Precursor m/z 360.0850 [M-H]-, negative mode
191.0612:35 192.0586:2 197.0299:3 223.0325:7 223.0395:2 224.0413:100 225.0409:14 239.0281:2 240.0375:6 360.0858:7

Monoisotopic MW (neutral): 361.0919
What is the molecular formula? C17H19N3O2S2
Q: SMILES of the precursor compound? CCN(CC)S(=O)(=O)c1ccc(SCc2cccc(C#N)c2)nc1
Which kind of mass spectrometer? Bruker timsTOF Pro 2
Collision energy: 40 eV
CCS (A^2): 193.9
